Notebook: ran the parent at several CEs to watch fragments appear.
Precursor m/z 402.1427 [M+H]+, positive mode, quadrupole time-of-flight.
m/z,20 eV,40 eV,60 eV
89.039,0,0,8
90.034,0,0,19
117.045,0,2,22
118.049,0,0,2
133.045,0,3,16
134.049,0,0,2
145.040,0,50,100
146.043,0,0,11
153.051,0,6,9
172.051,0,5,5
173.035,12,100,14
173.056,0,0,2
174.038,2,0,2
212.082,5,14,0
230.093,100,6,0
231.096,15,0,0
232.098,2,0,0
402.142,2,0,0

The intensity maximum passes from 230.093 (C12H12N3O2+) at low energy to 145.040 (C8H5N2O+) at high energy.
Question: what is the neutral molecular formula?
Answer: C21H18F3N3O2
Question: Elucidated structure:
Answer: FC(F)(F)c1cccc(C(C)N(C(=O)c2n[nH]c3ccccc3c2=O)C2CC2)c1
